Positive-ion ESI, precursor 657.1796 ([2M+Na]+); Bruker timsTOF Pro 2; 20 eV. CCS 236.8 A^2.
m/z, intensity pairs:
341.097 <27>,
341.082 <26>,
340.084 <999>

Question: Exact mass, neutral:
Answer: 317.0946
Question: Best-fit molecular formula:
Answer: C14H15N5O2S
Question: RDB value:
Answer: 10
